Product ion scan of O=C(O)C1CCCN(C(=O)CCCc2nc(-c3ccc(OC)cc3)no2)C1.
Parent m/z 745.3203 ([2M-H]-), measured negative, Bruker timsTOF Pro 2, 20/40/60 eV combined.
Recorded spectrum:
126.0925|2, 128.0717|17, 372.1557|100
